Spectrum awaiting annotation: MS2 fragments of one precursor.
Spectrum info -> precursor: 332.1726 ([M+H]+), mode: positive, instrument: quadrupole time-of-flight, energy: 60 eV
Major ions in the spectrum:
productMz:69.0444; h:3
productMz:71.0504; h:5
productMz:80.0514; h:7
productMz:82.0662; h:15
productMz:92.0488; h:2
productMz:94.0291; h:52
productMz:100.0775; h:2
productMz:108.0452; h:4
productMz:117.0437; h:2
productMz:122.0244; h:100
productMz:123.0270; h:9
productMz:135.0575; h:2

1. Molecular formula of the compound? C16H21N5O3
2. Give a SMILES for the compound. CC(C)Oc1ncccc1C(=O)N1CCC(O)(Cn2ccnn2)C1
3. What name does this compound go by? 1-[2-(propan-2-yloxy)pyridine-3-carbonyl]-3-[(1H-1,2,3-triazol-1-yl)methyl]pyrrolidin-3-ol
